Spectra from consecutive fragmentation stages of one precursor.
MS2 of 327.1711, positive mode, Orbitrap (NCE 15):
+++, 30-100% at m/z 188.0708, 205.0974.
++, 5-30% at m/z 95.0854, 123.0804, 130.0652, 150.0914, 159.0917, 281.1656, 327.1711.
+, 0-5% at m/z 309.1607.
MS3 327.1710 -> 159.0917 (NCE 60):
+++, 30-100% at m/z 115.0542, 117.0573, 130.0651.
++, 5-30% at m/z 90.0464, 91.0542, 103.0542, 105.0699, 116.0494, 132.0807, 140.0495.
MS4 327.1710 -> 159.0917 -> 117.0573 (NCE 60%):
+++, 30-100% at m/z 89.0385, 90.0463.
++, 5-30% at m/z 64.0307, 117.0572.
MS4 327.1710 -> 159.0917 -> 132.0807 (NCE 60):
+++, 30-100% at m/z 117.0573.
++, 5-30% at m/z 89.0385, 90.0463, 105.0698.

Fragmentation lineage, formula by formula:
C19H23N2O3+ -(C9H12O3)-> C10H11N2+ -(C2H4N)-> C8H7N+
C19H23N2O3+ -(C9H12O3)-> C10H11N2+ -(CHN)-> C9H10N+
{"adduct": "[M+H]+", "formula": "C19H22N2O3", "smiles": "O=C(CC1=CCCCC1)NC(Cc1c[nH]c2ccccc12)C(=O)O"}
